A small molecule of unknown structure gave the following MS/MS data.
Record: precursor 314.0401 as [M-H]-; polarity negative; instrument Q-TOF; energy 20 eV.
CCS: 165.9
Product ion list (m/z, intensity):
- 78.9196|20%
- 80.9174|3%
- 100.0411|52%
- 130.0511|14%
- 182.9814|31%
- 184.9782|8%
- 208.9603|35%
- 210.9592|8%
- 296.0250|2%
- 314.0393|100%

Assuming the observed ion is [M-H]-, M is 314.0401 + 1.0073 = 315.0474 Da.
The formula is C13H18BrNO3 (+1.2 ppm, RDBE 5).
Explaining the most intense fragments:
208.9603 C9H6BrO-, loss of C4H11NO2
182.9814 C8H8Br-, loss of C5H9NO3
130.0511 C5H8NO3-, loss of C8H9Br
100.0411 C4H6NO2-, loss of C9H11BrO
78.9196 Br-, loss of C13H17NO3; bromide
This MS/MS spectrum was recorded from Cc1cc(Br)ccc1CC(=O)NC(C)(CO)CO, which has the formula C13H18BrNO3.
